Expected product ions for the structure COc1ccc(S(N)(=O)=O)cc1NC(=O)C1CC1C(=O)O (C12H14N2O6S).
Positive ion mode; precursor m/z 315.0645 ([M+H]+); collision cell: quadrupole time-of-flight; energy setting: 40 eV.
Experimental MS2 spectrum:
Intense:
188.070 [C11H10NO2+], 174.054 [C10H8NO2+], 140.072, 180.063, 113.023 [C5H5O3+]
Moderate:
216.067, 172.038 [C10H6NO2+]
CCS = 175.3
